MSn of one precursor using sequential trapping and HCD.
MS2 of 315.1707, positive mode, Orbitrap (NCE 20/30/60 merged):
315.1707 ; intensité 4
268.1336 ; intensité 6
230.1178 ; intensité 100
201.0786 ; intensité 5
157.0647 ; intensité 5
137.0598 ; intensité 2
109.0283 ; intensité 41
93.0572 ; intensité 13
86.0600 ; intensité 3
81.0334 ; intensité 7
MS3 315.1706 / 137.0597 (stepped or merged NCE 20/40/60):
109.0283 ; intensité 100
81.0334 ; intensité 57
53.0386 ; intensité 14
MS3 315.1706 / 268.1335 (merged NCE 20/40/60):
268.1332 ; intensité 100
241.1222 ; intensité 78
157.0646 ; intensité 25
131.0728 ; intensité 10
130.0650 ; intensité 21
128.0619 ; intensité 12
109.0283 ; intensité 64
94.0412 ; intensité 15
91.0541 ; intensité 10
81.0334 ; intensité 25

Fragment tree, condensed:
C18H23N2O3+, minus C10H14N2O gives C8H9O2+
C18H23N2O3+, minus CH5NO gives C17H18NO2+
ADDUCT	[M+H]+
FORMULA	C18H22N2O3
SMILES	CCOc1ccc(Oc2ccc(NC(=O)C(C)CN)cc2)cc1
